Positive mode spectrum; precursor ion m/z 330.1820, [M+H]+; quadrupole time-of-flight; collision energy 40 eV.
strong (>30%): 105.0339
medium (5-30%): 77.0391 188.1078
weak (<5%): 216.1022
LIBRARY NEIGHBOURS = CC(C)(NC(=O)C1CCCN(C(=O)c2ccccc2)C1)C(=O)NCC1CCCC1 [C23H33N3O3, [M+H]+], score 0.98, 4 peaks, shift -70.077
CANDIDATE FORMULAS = C15H24FN3O4 (-1.1 ppm), C18H23N3O3 (+2.4 ppm), C12H25F2N3O5 (-4.6 ppm), C18H23F4N (-5.9 ppm), C12H28ClN3O5 (+9.0 ppm); 36 CHNOPSFCl formulas within 10 ppm
FORMULA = C18H23N3O3
FRAGMENTS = 188.1078 C12H14NO+, 105.0339 C7H5O+, 77.0391 C6H5+
SMILES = CC1C(=O)NCCN1C(=O)C1CCCN(C(=O)c2ccccc2)C1
